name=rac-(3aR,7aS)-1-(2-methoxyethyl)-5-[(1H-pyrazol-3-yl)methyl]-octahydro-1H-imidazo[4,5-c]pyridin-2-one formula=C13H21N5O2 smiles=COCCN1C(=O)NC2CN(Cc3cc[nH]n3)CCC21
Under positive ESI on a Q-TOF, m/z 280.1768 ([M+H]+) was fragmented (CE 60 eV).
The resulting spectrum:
Major (above 30% of base peak): 81.045 [C4H5N2+]
Moderate (5-30%): 80.049 [C5H6N+]	82.065 [C5H8N+]	99.055 [C4H7N2O+]	168.113 [C8H14N3O+]
Minor (below 5%): 96.045 [C5H6NO+]	113.071 [C5H9N2O+]	125.071 [C6H9N2O+]
